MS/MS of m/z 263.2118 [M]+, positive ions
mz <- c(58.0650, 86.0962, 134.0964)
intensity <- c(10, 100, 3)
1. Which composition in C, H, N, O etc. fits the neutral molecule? C16H27N2O+
2. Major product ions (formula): 86.0962 C5H12N+
3. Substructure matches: amide, quaternary ammonium, benzene ring
4. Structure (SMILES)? CC[N+](CC)(CC)CC(=O)Nc1c(C)cccc1C
5. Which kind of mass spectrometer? Orbitrap ID-X
6. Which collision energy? NCE 60%
